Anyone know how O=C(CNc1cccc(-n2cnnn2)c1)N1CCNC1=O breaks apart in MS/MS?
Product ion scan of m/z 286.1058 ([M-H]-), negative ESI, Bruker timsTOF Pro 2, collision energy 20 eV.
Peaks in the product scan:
m/z = 215.094 | RelativeIntensity = 1000
m/z = 258.100 | RelativeIntensity = 798 | ann = C12H12N5O2-
m/z = 243.099 | RelativeIntensity = 194 | ann = C11H11N6O-
m/z = 131.049 | RelativeIntensity = 61
m/z = 144.058 | RelativeIntensity = 56 | ann = C8H6N3-
m/z = 144.054 | RelativeIntensity = 42
m/z = 172.053 | RelativeIntensity = 32 | ann = C9H6N3O-
m/z = 131.054 | RelativeIntensity = 32
Ion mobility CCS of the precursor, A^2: 162.6
